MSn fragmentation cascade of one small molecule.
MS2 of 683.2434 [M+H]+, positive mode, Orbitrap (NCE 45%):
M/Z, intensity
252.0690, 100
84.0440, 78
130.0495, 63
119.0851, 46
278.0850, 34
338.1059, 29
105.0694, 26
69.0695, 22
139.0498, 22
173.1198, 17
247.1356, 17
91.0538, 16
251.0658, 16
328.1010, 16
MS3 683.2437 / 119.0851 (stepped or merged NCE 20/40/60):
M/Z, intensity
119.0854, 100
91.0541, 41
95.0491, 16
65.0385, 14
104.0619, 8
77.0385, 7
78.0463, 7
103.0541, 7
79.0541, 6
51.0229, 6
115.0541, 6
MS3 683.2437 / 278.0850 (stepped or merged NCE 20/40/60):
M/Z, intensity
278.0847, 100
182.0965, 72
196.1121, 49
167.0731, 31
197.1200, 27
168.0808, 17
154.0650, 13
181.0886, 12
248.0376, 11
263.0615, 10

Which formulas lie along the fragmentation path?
C35H43N2O8S2+, minus C26H32N2O8S2 gives C9H11+
C35H43N2O8S2+, minus C21H27NO5S gives C14H16NO3S+
{"formula": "C35H42N2O8S2", "smiles": "S(=O)(=O)(O)c1ccc2c(c1)C(C)(C)C(C=CC=CC=CC=C1N(CC)c3ccc(S(=O)(=O)[O-])cc3C1(C)C)=[N+]2CCCCCC(=O)O"}
